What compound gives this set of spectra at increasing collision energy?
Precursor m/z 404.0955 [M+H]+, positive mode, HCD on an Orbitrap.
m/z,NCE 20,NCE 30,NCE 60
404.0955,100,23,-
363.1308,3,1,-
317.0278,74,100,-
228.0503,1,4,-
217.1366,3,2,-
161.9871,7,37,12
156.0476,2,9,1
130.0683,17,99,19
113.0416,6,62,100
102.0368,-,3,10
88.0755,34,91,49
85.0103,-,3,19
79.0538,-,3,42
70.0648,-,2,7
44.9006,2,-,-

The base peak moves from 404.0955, C17H24Cl2N3O2S+, at the lowest energy to 113.0416, C6H9S+, at the highest.
Top-ranked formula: C17H23Cl2N3O2S
Suggested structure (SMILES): O=C(NCC1(N2CCOCC2)CCSCC1)Nc1ccc(Cl)c(Cl)c1
